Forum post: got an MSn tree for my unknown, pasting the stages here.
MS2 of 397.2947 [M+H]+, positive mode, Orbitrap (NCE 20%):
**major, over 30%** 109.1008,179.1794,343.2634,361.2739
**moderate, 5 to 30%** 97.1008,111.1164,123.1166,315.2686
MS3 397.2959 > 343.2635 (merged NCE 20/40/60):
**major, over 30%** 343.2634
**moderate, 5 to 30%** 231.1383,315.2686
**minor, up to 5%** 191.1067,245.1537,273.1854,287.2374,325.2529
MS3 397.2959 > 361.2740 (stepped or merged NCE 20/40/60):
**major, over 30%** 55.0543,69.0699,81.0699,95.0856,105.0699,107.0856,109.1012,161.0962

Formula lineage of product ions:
C23H41O5+ -(H6O3)-> C23H35O2+
C23H41O5+ -(H4O2)-> C23H37O3+
Q: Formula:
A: C23H40O5
Q: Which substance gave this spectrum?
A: Radiclonic acid
Q: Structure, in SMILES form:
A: C(C(C)=CC(C)CC(CO)CC(C)CC(C)CC)=C(CC(C)C(=O)O)C(=O)O
